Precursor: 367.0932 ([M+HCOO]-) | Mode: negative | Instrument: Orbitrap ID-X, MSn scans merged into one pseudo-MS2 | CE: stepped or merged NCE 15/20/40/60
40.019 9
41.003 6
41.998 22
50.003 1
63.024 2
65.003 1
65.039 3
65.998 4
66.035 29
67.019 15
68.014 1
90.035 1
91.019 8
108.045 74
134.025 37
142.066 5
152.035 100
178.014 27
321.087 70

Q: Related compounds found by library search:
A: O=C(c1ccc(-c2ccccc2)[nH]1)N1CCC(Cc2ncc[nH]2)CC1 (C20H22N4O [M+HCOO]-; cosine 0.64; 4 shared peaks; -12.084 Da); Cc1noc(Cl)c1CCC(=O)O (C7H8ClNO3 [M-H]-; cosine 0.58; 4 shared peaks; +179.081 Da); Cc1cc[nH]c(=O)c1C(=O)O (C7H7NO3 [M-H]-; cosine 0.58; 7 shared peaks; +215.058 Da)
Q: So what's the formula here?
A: C18H14N2O4
Q: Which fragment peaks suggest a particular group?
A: 41.998 = cyanate
Q: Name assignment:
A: FzM1.8
Q: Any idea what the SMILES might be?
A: O=C(Nc1cc(O)cc(C(=O)O)c1)Nc1ccc2ccccc2c1
